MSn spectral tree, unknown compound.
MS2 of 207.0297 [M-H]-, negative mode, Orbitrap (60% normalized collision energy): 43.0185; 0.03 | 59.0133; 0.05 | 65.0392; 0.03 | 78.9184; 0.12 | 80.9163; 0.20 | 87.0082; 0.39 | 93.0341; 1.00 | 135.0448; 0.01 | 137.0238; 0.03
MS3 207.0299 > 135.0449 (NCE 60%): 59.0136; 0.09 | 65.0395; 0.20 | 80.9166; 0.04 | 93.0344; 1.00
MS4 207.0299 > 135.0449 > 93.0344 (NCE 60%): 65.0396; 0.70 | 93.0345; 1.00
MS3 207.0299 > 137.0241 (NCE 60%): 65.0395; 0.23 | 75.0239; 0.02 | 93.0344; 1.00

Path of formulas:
C10H7O5- -(C2O3)-> C8H7O2- -(C2H2O)-> C6H5O-
C10H7O5- -(C3H2O2)-> C7H5O3-
{"formula": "C10H8O5", "smiles": "CC(=O)C(=O)Oc1ccccc1C(=O)O"}
